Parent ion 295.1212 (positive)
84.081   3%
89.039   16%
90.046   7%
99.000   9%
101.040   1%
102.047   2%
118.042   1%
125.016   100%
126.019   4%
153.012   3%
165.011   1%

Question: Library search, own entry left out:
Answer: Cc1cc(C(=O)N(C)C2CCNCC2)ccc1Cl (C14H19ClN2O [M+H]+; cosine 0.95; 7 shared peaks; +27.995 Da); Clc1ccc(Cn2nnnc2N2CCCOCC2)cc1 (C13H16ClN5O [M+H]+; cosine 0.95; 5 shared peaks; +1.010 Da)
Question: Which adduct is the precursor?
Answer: [M+H]+
Question: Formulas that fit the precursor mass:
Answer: C10H16F2N4O4 (-0.1 ppm), C15H19ClN2O2 (+1.4 ppm), C11H17F3N4S (+4.5 ppm), C21H14N2 (-6.0 ppm); 34 CHNOPSFCl formulas within 10 ppm
Question: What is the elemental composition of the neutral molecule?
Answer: C15H19ClN2O2
Question: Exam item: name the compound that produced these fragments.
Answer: {[1-(5-chloro-2,3-dihydro-1-benzofuran-2-carbonyl)pyrrolidin-3-yl]methyl}(methyl)amine
Question: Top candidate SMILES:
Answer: C1c2cc(Cl)ccc2OC1C(=O)N1CCC(CNC)C1
Question: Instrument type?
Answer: Bruker timsTOF Pro 2
Question: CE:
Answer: 60 eV
Question: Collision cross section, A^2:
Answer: 164.3
